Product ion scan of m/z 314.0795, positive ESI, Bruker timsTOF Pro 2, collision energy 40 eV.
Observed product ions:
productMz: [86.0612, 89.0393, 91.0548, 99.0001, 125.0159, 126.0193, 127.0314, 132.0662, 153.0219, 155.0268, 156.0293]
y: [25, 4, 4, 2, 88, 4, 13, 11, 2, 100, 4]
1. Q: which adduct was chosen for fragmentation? [M+H]+
2. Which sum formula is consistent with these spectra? C14H16ClNO5
3. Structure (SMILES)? COc1ccc(Cl)cc1CC(=O)N1CCOC(C(=O)O)C1
